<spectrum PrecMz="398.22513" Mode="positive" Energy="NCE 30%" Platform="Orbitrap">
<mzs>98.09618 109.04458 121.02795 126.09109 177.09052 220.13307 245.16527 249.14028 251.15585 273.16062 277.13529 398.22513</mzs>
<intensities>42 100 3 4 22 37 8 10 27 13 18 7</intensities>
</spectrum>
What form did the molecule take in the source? [M+H]+
Deduce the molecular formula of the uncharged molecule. C23H28FN3O2
PRECURSOR_FORMULA: C23H29FN3O2+
What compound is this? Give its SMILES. c1cc(F)ccc1CNC(=O)C1(C)CCCN(C(=O)NCCc2ccccc2)C1
What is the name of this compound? N3-[(4-FLUOROPHENYL)METHYL]-3-METHYL-N1-(2-PHENYLETHYL)PIPERIDINE-1,3-DICARBOXAMIDE
